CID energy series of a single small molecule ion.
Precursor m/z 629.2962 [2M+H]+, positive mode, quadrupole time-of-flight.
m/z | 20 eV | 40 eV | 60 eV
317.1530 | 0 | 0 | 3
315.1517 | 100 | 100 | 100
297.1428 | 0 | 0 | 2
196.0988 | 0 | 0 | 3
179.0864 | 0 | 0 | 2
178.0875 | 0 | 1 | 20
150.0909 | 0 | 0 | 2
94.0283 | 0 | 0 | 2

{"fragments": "315.1517 C15H21F2N2O3+", "formula": "C15H20F2N2O3", "smiles": "CC(C)Cc1cc(C(=O)N2CC(F)(F)CC2CO)cc(O)n1"}
